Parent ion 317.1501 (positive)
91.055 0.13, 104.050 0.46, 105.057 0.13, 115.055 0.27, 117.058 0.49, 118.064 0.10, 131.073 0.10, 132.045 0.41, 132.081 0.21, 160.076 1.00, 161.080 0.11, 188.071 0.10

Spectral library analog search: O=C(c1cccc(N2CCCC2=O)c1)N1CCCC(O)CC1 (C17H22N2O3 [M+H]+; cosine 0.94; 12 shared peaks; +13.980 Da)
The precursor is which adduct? [M+H]+
Formula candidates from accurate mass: C17H20N2O4 (+1.6 ppm), C15H22F2N2OS (+2.3 ppm), C15H17FN6O (-6.2 ppm), C12H26F2N2OS2 (-8.3 ppm); 46 CHNOPSFCl formulas within 10 ppm
Based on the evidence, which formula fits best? C17H20N2O4
Determine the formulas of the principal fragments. 188.071 C11H10NO2+, 160.076 C10H10NO+, 132.081 C9H10N+, 132.045 C8H6NO+, 131.073 C9H9N+, 117.058 C8H7N+, 115.055 C9H7+, 104.050 C7H6N+
Assigned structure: CC1(C(=O)O)CCN(C(=O)c2cccc(N3CCCC3=O)c2)C1
MS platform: Bruker timsTOF Pro 2
Which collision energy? 60 eV
Collision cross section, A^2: 175.7
